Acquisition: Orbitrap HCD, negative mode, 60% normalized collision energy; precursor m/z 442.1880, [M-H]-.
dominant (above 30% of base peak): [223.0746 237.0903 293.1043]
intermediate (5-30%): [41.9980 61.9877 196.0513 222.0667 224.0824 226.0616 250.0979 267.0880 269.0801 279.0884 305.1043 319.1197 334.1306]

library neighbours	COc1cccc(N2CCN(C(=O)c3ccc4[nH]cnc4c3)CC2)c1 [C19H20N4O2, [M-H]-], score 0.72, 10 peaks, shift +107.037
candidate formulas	C19H32F3NO5S (-0.1 ppm), C25H25N5O3 (-1.0 ppm), C24H33Cl2F2N (-1.2 ppm); 68 CHNOPSFCl formulas within 5 ppm
formula	C25H25N5O3
fragments	319.1197 C18H15N4O2-; 305.1043 C17H13N4O2-; 293.1043 C16H13N4O2-; 223.0746 C13H9N3O-; 222.0667 C13H8N3O-
diagnostic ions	41.9980 = cyanate
groups	amide; methoxy; aniline nitrogen; benzene ring; pyridine; piperazine; pyrazole
smiles	COc1ccccc1N1CCN(C(=O)c2c[nH]c3c(c(C)nn3-c3ccccc3)c2=O)CC1
